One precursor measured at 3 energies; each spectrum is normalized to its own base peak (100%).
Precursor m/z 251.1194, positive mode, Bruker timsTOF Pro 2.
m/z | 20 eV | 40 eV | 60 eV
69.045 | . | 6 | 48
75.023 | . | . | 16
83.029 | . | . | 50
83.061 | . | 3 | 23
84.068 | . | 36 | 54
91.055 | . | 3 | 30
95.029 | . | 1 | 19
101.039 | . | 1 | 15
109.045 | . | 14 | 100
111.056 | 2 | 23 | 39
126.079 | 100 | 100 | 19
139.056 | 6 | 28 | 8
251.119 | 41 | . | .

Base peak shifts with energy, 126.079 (C6H10N2O+) first, then 109.045 (C7H6F+) at the top of the ramp.
Question: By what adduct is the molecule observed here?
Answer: [M+H]+
Question: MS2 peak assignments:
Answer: 139.056 C8H8FO+; 126.079 C6H10N2O+; 109.045 C7H6F+; 95.029 C6H4F+; 84.068 C4H8N2+; 83.061 C4H7N2+; 83.029 C5H4F+; 75.023 C6H3+
Question: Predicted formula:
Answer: C13H15FN2O2
Question: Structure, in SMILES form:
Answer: Cc1cc(F)ccc1OCc1nnc(C(C)C)o1
